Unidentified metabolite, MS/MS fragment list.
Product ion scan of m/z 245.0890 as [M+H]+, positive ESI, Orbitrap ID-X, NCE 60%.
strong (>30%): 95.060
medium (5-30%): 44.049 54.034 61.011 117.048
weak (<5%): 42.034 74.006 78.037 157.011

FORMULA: C9H16N4S2
SMILES: C(CSCc1nc[nH]c1C)NC(S)=NC
NAME: Metiamide
